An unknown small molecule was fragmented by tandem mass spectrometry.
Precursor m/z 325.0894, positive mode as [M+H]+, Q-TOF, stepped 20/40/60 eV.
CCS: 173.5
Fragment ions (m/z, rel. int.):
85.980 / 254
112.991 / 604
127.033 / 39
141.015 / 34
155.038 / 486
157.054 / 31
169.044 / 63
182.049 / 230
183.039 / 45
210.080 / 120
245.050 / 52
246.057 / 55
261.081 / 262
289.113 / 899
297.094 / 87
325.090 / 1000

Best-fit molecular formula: C14H17ClN4OS. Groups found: amide, thiazole, pyrimidine, aryl chloride. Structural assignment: CCN(C(=O)c1nc(C(C)C)ncc1Cl)c1nc(C)cs1.
